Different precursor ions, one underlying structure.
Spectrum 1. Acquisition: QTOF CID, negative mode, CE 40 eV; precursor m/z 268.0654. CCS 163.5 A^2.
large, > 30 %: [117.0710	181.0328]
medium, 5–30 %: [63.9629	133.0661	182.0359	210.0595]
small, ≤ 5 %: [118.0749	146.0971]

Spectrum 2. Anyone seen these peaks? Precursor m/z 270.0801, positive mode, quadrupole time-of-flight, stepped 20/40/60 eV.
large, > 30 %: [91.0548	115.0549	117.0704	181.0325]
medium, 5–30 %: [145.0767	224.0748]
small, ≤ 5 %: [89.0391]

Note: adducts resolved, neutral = 269.0727 from 268.0654 as [M-H]-, 269.0728 from 270.0801 as [M+H]+.
formula	C12H15NO4S
fragments	from the [M-H]- precursor, 210.0595 C10H12NO2S-, 181.0328 C9H9O2S-, 117.0710 C9H9-, 63.9629 O2S-
smiles	C1CCc2ccc(S(=O)(=O)N(C)CC(=O)O)cc21
name	2-(N-methyl-2,3-dihydro-1H-indene-5-sulfonamido)acetic acid
